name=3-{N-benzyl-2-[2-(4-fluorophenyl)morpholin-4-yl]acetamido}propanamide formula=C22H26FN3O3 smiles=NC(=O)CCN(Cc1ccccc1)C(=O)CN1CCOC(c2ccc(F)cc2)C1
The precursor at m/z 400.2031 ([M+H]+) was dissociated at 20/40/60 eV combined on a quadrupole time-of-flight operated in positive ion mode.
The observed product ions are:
Mass,INTENSITY,Ion
91.0548,5,
103.0546,5,C8H7+
109.0453,11,C7H6F+
123.0609,8,C8H8F+
135.0557,8,
136.0564,5,C8H7FN+
147.0608,2,C10H8F+
148.0564,4,C9H7FN+
149.0641,4,C9H8FN+
164.0874,17,C10H11FN+
194.0984,100,C11H13FNO+
400.2045,38,C22H27FN3O3+
